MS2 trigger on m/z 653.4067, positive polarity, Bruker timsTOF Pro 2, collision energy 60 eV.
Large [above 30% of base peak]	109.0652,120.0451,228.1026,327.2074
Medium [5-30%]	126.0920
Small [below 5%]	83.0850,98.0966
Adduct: [2M+H]+. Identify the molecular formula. C20H26N2O2. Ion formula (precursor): C40H53N4O4+. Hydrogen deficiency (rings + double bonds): 9. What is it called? N-[(5-ethylfuran-2-yl)methyl]-4-(2-methylpiperidine-1-carbonyl)aniline. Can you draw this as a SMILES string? CCc1ccc(CNc2ccc(C(=O)N3CCCCC3C)cc2)o1.
